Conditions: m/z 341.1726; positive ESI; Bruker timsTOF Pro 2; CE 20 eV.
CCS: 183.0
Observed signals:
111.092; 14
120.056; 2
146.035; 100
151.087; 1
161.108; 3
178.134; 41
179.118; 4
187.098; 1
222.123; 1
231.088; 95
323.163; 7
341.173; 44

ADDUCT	[M+H]+
FORMULA	C17H20N6O2
SMILES	c12cccnn1ncc2C(=O)NC1CCOC1c1c(C)nn(C)c1C
NAME	N-[(2R,3S)-2-(1,3,5-trimethyl-1H-pyrazol-4-yl)oxolan-3-yl]pyrazolo[1,5-b]pyridazine-3-carboxamide
